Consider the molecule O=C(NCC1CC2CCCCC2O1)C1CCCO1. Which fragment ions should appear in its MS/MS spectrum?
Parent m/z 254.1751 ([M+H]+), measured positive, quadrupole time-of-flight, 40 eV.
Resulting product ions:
strong (>30%): 71.050 [C4H7O+] 93.071 [C7H9+] 79.055 [C6H7+] 121.102 [C9H13+] 77.040 [C6H5+]
medium (5-30%): 138.128 [C9H16N+] 95.086 [C7H11+] 91.055 [C7H7+] 67.056 [C5H7+] 139.112 [C9H15O+] 81.070 [C6H9+]
weak (<5%): 116.072 [C5H10NO2+] 119.086 [C9H11+] 156.139 [C9H18NO+] 97.065 [C6H9O+]
